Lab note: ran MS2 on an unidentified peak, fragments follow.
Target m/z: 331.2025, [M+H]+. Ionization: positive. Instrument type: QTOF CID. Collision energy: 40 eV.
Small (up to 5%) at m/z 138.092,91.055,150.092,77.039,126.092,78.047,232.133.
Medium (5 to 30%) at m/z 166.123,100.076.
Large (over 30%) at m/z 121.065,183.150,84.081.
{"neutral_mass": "330.1943", "precursor_ion": "C19H27N2O3+", "fragments": "183.150 C10H19N2O+, 166.123 C10H16NO+, 121.065 C8H9O+, 100.076 C5H10NO+, 84.081 C5H10N+", "diagnostic_ions": "121.065 = methoxybenzyl; 91.055 = benzyl/tropylium; 84.081 = tetrahydropyridinium (piperidine type)", "formula": "C19H26N2O3", "rdbe": "8", "groups": "amide; lactam; methoxy; benzene ring; piperidine", "smiles": "C1(N2CCCCC2=O)CCN(C(=O)Cc2ccc(OC)cc2)CC1"}
